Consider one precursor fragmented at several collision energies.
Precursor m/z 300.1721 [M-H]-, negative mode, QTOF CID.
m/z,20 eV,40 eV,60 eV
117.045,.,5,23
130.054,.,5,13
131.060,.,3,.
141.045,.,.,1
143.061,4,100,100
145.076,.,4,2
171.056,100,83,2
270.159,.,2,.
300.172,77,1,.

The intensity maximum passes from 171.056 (C10H7N2O-) at low energy to 143.061 (C9H7N2-) at high energy.
1. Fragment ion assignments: 171.056 C10H7N2O-, 143.061 C9H7N2-, 130.054 C8H6N2-, 117.045 C7H5N2-
2. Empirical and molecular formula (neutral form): C17H23N3O2
3. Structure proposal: O=C(CCc1nc2ccccc2[nH]1)N1CCCCCC1CO
4. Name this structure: 3-(1H-1,3-benzodiazol-2-yl)-1-[2-(hydroxymethyl)azepan-1-yl]propan-1-one
